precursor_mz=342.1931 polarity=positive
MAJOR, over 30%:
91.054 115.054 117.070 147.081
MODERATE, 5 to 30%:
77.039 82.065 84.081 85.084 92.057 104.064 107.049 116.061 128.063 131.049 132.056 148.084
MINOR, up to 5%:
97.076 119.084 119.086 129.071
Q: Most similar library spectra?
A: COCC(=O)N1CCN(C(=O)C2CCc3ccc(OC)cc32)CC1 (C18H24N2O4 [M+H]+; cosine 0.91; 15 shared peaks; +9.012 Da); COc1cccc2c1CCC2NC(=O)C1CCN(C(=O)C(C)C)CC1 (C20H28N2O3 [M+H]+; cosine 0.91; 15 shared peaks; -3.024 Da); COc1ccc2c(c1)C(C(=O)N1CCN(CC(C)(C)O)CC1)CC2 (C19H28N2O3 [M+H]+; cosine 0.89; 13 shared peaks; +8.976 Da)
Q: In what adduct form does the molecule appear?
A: [M+H]+
Q: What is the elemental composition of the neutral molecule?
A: C18H23N5O2
Q: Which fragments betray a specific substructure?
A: 91.054 = benzyl/tropylium, 84.081 = tetrahydropyridinium (piperidine type), 77.039 = phenyl
Q: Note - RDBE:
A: 10
Q: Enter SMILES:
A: COc1cccc2c1CCC2NC(=O)c1cn(C2CCNCC2)nn1
Q: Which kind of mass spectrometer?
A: Bruker timsTOF Pro 2
Q: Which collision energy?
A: 60 eV
Q: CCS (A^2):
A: 202.2
